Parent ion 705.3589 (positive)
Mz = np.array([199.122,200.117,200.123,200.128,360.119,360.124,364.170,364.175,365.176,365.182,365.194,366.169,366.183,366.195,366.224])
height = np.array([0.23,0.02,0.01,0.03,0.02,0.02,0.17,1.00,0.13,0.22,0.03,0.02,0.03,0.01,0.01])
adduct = [2M+Na]+
neutral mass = 341.1852
formula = C18H23N5O2
fragments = 364.175 C18H23N5NaO2+
smiles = CC1Cc2ccccc2N1CCNC(=O)NCc1nc(C2CC2)no1
name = 1-[(3-cyclopropyl-1,2,4-oxadiazol-5-yl)methyl]-3-[2-(2-methyl-2,3-dihydro-1H-indol-1-yl)ethyl]urea
instrument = Bruker timsTOF Pro 2
collision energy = 40 eV
ccs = 253.3
